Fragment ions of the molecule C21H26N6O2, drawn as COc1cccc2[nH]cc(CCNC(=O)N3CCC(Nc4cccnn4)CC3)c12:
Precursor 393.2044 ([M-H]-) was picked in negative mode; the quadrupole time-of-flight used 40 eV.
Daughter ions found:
79.0305 3
94.0410 13
120.0550 2
145.0530 9
157.0527 13
177.1145 100
